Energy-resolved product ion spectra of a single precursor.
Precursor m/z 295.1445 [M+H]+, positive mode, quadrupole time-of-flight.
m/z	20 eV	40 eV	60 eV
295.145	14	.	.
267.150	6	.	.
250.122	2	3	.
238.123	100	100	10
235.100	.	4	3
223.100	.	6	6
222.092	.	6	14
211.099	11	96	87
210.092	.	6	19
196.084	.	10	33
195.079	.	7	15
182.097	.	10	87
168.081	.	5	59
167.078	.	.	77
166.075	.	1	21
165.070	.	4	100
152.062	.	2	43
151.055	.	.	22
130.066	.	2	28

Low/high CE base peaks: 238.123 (C16H16NO+) / 165.070 (C13H9+).
Key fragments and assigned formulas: 238.123 C16H16NO+, 222.092 C15H12NO+, 211.099 C14H13NO+, 210.092 C14H12NO+, 182.097 C13H12N+, 168.081 C12H10N+, 165.070 C13H9+, 152.062 C12H8+. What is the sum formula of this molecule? C18H18N2O2. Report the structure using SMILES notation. c12ccc(-c3cccc(NC4CCNC4=O)c3)cc1CCO2.
